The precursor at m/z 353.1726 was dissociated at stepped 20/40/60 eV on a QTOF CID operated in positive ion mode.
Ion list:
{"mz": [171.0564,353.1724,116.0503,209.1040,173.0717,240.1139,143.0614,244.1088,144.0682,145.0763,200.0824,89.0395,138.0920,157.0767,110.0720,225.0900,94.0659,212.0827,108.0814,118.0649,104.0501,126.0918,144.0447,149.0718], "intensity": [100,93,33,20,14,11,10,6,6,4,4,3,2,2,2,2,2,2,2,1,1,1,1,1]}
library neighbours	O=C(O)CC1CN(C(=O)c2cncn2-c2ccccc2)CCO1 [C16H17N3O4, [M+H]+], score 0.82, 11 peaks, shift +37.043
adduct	[M+H]+
candidate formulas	C10H22ClFN10O (+0.7 ppm), C18H20N6O2 (+1.6 ppm), C10H25ClN10S (-5.6 ppm); 59 CHNOPSFCl formulas within 10 ppm
formula	C18H20N6O2
fragments	240.1139 C14H14N3O+, 209.1040 C9H13N4O2+, 173.0717 C10H9N2O+, 171.0564 C10H7N2O+, 143.0614 C9H7N2+
smiles	COC1CN(C(=O)c2cncn2-c2ccccc2)CC1c1cn(C)nn1
